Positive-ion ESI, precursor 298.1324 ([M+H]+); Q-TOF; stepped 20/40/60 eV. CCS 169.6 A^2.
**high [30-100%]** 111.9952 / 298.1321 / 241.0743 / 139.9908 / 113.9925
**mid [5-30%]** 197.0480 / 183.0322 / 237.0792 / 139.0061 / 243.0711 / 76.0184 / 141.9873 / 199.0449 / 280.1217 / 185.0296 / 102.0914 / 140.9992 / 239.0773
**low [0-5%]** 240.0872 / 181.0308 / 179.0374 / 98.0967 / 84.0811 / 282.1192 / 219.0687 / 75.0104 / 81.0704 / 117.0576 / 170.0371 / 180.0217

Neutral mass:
297.1244
Formulas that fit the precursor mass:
C11H23NO6S (+1.7 ppm), C14H20ClN3O2 (+2.4 ppm), C9H17F6N3O (-8.3 ppm); 28 CHNOPSFCl formulas within 10 ppm
Empirical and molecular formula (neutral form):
C14H20ClN3O2
Note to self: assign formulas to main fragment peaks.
241.0743 C11H14ClN2O2+, 139.9908 C6H3ClNO+, 111.9952 C5H3ClN+
Molecular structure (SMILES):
CC1CN(C(=O)c2ccc(Cl)cn2)CC(C)N1CCO
